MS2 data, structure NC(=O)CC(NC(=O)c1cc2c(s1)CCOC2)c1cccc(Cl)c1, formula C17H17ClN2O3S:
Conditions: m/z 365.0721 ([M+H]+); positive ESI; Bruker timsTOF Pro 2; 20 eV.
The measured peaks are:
140.0268(4) [C7H7ClN+]
165.0109(19) [C9H6ClO+]
167.0169(97) [C8H7O2S+]
182.0377(3) [C9H9ClNO+]
184.0438(13) [C8H10NO2S+]
306.0355(100) [C15H13ClNO2S+]
348.0459(93) [C17H15ClNO3S+]
365.0720(4) [C17H18ClN2O3S+]
Ion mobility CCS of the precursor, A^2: 190.0
